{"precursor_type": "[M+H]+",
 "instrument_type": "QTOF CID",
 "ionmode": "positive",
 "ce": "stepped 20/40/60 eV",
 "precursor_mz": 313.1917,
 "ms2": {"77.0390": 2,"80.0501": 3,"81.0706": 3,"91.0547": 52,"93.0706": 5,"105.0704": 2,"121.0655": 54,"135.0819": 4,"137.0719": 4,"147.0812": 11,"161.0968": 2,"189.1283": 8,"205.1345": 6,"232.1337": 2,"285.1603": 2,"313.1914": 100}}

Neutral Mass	312.1838
Precursor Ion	C19H25N2O2+
Fragments	205.1345 C12H17N2O+, 189.1283 C13H17O+, 147.0812 C10H11O+, 137.0719 C7H9N2O+, 135.0819 C9H11O+, 121.0655 C8H9O+, 93.0706 C7H9+, 91.0547 C7H7+
Diagnostic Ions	91.0547 = benzyl/tropylium
Formula	C19H24N2O2
Rdbe	9
Groups	amide; methoxy; nitrile; benzene ring; piperidine
Smiles	COc1ccccc1CC1CCCN(C(=O)C2(C#N)CCC2)C1
